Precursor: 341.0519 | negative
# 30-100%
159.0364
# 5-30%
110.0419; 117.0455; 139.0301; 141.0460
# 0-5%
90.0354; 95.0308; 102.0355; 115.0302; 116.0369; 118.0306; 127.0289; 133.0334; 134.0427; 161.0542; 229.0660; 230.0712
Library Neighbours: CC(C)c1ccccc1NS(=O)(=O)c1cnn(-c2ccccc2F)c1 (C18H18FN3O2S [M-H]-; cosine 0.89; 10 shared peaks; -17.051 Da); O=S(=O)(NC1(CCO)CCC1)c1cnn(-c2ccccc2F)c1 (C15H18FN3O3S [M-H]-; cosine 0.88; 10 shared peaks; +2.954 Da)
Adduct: [M-H]-
Neutral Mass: 342.0587
Formula: C16H11FN4O2S
Precursor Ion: C16H10FN4O2S-
Fragments: 159.0364 C9H4FN2-; 141.0460 C9H5N2-; 139.0301 C9H3N2-; 117.0455 C7H5N2-
Smiles: N#Cc1ccccc1NS(=O)(=O)c1cnn(-c2ccccc2F)c1
Instrument: Bruker timsTOF Pro 2
Collision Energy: 60 eV
Ccs: 177.8
